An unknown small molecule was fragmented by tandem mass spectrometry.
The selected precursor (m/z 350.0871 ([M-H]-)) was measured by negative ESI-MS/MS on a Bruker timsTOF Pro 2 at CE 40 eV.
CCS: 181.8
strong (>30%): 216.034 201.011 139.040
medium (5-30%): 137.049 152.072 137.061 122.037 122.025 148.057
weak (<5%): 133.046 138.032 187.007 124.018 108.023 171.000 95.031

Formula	C17H18FNO4S
Smiles	COc1cc(OC)cc(S(=O)(=O)NC2CCc3cc(F)ccc32)c1
